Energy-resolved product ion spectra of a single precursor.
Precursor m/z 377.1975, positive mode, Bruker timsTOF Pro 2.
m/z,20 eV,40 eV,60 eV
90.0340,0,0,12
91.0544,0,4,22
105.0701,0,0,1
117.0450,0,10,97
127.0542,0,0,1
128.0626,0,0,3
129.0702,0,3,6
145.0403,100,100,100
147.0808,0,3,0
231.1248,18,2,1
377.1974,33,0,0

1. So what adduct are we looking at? [M+H]+
2. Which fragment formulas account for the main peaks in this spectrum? 231.1248 C12H15N4O+, 145.0403 C8H5N2O+, 117.0450 C7H5N2+, 91.0544 C7H7+
3. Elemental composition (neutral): C22H24N4O2
4. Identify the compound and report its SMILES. O=C(CCCc1ccccc1)N1CCN(C(=O)c2ccc3[nH]cnc3c2)CC1
